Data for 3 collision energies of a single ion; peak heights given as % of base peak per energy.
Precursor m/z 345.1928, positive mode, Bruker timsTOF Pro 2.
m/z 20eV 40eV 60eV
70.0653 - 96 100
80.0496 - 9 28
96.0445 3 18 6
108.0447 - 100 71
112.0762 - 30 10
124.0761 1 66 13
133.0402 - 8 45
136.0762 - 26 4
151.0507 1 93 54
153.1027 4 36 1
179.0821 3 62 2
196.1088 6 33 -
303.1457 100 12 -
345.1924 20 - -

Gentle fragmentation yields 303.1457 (C15H19N4O3+) as the main ion, while stronger fragmentation makes 70.0653 (C4H8N+) the main ion.
Which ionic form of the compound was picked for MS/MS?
[M+H]+
Base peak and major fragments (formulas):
303.1457 C15H19N4O3+, 196.1088 C9H14N3O2+, 179.0821 C9H11N2O2+, 153.1027 C8H13N2O+, 151.0507 C7H7N2O2+, 136.0762 C8H10NO+, 133.0402 C7H5N2O+, 124.0761 C7H10NO+
Candidate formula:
C18H24N4O3
Structure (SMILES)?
Cc1cc(C2CCCN2C(=O)NCc2ccc(OC(C)C)nc2)on1
Which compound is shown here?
2-(3-methyl-1,2-oxazol-5-yl)-N-{[6-(propan-2-yloxy)pyridin-3-yl]methyl}pyrrolidine-1-carboxamide
